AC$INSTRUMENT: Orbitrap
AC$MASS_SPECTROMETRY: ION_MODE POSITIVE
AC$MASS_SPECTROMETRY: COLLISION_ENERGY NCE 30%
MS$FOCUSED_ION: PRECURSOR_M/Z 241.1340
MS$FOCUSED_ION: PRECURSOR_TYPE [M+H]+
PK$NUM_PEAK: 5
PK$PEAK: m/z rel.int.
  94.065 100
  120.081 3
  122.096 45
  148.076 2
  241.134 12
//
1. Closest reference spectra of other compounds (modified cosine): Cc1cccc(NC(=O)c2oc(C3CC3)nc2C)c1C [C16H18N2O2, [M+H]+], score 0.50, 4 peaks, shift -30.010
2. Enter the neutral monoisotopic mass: 240.1263
3. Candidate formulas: C7H18ClFN6 (+0.7 ppm), C15H16N2O (+1.9 ppm), C12H17FN2O2 (-2.8 ppm), C7H20N4O3S (+4.6 ppm); 5 CHNOPSFCl formulas within 5 ppm
4. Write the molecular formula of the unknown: C15H16N2O
5. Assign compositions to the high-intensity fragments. 122.096 C8H12N+, 94.065 C6H8N+
6. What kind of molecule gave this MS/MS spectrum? Benzenoids > Benzene and substituted derivatives > N-phenylureas
7. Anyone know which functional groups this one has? urea; benzene ring
8. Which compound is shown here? INH14
9. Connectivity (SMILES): CCc1ccc(NC(=O)Nc2ccccc2)cc1
